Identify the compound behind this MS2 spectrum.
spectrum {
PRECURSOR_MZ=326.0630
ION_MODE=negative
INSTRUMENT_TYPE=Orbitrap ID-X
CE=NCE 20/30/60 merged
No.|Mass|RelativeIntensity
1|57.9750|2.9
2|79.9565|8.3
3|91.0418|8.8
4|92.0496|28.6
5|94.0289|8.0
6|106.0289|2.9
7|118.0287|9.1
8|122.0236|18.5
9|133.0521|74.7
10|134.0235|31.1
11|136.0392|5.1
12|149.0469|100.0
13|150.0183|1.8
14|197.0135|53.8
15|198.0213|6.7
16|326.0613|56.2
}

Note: [M-H]- assumed; M = 326.0630 + 1.0073 = 327.0703 Da.
38 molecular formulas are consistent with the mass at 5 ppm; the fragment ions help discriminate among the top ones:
C10H15F2N3O5S +0.7 ppm, 100%
C15H18ClNO3S +2.1 ppm, 100%
C13H17N3O3S2 -2.6 ppm, 100%
Rather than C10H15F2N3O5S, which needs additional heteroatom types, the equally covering C13H17N3O3S2 is selected (-2.6 ppm, RDBE 7).
MS2 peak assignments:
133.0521 C8H7NO-, loss of C5H9N2O2S2
118.0287 C7H4NO-, loss of C6H12N2O2S2
92.0496 C6H6N-, loss of C7H10N2O3S2
91.0418 C6H5N-, loss of C7H11N2O3S2
79.9565 O3S-, loss of C13H16N3S
Annotated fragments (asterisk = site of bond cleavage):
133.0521 *c1ccc(NC(C)=O)cc1
118.0287 *C(=O)Nc1ccc(*)cc1
92.0496 *Nc1ccc(*)cc1
91.0418 *Nc1ccc(*)cc1
ID: CCSC1=NCCN1S(=O)(=O)c1ccc(NC(C)=O)cc1  FORMULA: C13H17N3O3S2
